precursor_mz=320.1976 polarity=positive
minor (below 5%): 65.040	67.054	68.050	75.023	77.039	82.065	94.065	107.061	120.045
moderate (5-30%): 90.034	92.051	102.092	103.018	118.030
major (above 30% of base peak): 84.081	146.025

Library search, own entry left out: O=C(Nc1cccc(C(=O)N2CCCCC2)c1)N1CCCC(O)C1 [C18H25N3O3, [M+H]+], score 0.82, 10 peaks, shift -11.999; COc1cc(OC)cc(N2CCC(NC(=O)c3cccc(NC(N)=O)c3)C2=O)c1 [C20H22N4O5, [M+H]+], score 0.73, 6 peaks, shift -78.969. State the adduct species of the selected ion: [M+H]+. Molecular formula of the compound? C17H25N3O3. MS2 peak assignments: 146.025 C8H4NO2+, 118.030 C7H4NO+, 103.018 C7H3O+, 102.092 C5H12NO+, 92.051 C6H6N+, 90.034 C6H4N+, 84.081 C5H10N+, 82.065 C5H8N+. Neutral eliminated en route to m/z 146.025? C9H22N2O. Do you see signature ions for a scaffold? 84.081 = tetrahydropyridinium (piperidine type). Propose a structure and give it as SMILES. CC(C)(C)NC(=O)c1cccc(NC(=O)N2CCCC(O)C2)c1. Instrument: Bruker timsTOF Pro 2. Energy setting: 60 eV. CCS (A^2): 185.9.
